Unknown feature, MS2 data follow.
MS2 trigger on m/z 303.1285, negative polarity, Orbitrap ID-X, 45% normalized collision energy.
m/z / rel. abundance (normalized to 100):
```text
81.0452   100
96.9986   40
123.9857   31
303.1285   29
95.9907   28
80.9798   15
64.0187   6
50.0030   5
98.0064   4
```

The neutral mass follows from [M-H]- as 303.1285 + 1.0073 = 304.1358 Da.
Against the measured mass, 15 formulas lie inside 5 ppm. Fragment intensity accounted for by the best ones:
C15H20N4OS 0.0 ppm, 100%
C12H18F2N4O3 +3.5 ppm, 93%
C12H21FN4O2S -3.8 ppm, 100%
C10H20F4N4S +4.3 ppm, 63%
C10H15F3N8 -4.6 ppm, 48%
Tied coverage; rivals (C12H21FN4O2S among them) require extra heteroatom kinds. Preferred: C15H20N4OS, 0.0 ppm, RDBE 8.
Observed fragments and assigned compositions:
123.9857 C5H2NOS-, loss of C10H17N3
98.0064 C4H4NS-, loss of C11H15N3O
96.9986 C4H3NS-, loss of C11H16N3O
95.9907 C4H2NS-, loss of C11H17N3O
81.0452 C4H5N2-, loss of C11H14N2OS
80.9798 C4HS-, loss of C11H18N4O
64.0187 C4H2N-, loss of C11H17N3OS
50.0030 C3N-, loss of C12H19N3OS
Product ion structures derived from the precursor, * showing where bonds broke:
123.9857 *C(=O)Nc1cccs1
98.0064 *Nc1cccs1
96.9986 *Nc1cccs1
95.9907 *Nc1cccs1
Hence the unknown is Cc1nccn1CC1CCN(C(=O)Nc2cccs2)CC1, corresponding to C15H20N4OS.
